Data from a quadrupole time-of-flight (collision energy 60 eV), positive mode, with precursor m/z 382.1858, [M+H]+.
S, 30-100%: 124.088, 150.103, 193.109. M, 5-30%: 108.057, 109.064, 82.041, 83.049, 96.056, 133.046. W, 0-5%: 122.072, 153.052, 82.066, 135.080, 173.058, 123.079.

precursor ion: C18H23F3N5O+
fragments: 193.109 C9H13N4O+
formula: C18H22F3N5O
smiles: FC(F)(F)Cc1ccccc1CNC(=O)NC(C)c1nnc2n1CCCC2
name: 3-(1-{5H,6H,7H,8H-[1,2,4]triazolo[4,3-a]pyridin-3-yl}ethyl)-1-{[2-(2,2,2-trifluoroethyl)phenyl]methyl}urea
